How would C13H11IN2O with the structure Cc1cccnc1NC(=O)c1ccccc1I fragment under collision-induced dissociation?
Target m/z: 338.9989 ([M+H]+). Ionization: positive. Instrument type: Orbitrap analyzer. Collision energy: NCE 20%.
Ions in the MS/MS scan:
110.060  7
230.930  30
320.988  45
338.998  100
